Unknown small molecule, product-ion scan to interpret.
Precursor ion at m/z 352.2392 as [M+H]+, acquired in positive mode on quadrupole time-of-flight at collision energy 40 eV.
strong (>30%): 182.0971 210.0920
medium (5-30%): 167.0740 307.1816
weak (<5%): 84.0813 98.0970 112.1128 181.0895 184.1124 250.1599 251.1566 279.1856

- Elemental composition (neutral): C22H29N3O
- Write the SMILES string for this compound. Cc1ccc2nc(C3CC3)cc(C(=O)N(C)CC3(N(C)C)CCC3)c2c1
